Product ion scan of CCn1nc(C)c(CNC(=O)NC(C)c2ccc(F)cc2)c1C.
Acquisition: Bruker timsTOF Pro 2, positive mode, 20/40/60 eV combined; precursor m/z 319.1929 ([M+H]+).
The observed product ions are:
- strong (above 30% of base peak): 137.1080 109.0763 319.1934 125.1078 180.1139
- medium (5-30%): 97.0761
- weak (below 5%): 152.0827 123.0604 68.0497 103.0543 123.0919
